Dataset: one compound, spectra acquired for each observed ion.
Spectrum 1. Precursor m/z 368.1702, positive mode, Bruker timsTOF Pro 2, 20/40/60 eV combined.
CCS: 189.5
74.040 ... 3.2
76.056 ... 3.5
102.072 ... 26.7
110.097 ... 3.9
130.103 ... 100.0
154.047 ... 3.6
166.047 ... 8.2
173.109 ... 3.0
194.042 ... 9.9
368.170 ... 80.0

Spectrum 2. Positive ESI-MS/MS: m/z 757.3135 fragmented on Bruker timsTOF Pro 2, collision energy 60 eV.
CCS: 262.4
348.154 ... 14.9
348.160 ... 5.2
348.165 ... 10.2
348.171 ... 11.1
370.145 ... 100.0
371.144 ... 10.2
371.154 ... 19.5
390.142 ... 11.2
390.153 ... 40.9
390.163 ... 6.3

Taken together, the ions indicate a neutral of 367.1629 from 368.1702 as [M+H]+, 367.1621 from 757.3135 as [2M+Na]+.
Q: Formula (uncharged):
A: C17H20F3N5O
Q: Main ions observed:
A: from the [M+H]+ precursor, 130.103 C7H13FN+; 110.097 C7H12N+; 102.072 C5H9FN+; 76.056 C3H7FN+; 74.040 C3H5FN+
Q: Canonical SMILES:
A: c1(-n2nnc(C(=O)NC3CCCN(CCF)C3)c2C)ccc(F)c(F)c1
